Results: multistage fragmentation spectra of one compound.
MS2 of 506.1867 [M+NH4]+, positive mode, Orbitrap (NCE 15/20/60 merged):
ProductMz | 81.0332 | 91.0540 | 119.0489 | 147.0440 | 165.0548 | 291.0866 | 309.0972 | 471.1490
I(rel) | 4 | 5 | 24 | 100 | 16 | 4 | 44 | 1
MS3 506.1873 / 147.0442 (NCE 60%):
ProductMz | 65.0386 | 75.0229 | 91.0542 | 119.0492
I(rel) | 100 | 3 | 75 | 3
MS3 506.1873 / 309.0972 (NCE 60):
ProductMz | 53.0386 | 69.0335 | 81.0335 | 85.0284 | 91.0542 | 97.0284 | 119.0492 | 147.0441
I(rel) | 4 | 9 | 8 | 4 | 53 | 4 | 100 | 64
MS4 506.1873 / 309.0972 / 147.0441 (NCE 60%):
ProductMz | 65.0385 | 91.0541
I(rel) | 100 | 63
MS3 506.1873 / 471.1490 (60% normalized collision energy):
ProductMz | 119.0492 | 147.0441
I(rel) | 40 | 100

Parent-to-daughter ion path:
C21H32NO13+, minus C12H25NO11 gives C9H7O2+
C21H32NO13+, minus C6H15NO6 gives C15H17O7+, minus C6H10O5 gives C9H7O2+
C21H32NO13+, minus H5NO gives C21H27O12+
1. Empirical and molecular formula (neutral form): C21H28O13
2. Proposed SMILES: O=C(C=Cc1ccc(O)cc1)OCC1OC(O)C(OC2OC(CO)C(O)C(O)C2O)C(O)C1O
